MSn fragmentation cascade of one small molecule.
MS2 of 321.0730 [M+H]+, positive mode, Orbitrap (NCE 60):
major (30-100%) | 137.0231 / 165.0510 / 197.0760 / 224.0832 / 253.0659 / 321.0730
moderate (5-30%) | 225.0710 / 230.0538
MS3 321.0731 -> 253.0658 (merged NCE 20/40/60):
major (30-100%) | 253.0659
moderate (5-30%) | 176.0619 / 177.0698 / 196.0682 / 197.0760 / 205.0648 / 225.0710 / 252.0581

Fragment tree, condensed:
C17H12F3O3+ -(CH2F2O)-> C16H10FO2+
1. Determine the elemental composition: C17H11F3O3
2. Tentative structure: Cc1ccccc1-c1c(C(F)(F)F)oc2cc(O)ccc2c1=O
3. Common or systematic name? 7-hydroxy-3-(2-methylphenyl)-2-(trifluoromethyl)-4H-chromen-4-one
